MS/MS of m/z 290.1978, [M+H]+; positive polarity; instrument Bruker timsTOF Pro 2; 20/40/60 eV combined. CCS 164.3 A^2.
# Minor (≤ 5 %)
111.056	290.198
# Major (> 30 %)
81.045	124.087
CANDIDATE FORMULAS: C15H23N5O (+0.9 ppm), C15H31NS2 (+2.5 ppm), C12H24FN5O2 (-3.0 ppm), C10H23F4N5 (+5.4 ppm); 7 CHNOPSFCl formulas within 10 ppm
FORMULA: C15H23N5O
FRAGMENTS: 124.087 C6H10N3+, 81.045 C4H5N2+
SMILES: c1(C2OCCCC2CN(C)Cc2cc[nH]n2)cnn(C)c1
